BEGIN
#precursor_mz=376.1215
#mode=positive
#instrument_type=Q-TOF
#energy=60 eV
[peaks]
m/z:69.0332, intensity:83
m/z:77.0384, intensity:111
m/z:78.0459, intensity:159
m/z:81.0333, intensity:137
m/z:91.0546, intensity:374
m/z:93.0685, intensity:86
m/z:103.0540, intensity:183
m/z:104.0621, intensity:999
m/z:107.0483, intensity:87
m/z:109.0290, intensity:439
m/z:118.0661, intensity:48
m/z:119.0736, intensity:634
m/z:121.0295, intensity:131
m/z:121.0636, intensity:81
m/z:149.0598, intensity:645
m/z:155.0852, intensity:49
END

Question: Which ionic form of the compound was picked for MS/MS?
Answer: [M+H]+
Question: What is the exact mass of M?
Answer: 375.1140
Question: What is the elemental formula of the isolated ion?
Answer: C19H22NO5S+
Question: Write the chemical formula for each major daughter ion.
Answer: 149.0598 C9H9O2+; 119.0736 C8H9N+; 109.0290 C6H5O2+; 104.0621 C8H8+; 91.0546 C7H7+
Question: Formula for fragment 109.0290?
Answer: C6H5O2+
Question: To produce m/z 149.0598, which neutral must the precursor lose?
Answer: C10H13NO3S
Question: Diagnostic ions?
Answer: 91.0546 = benzyl/tropylium; 77.0384 = phenyl
Question: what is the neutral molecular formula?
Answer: C19H21NO5S
Question: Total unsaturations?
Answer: 10
Question: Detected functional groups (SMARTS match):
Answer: amide, benzene ring
Question: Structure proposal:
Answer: CC1Oc2ccccc2OC1C(=O)NCc1ccc(CS(C)(=O)=O)cc1
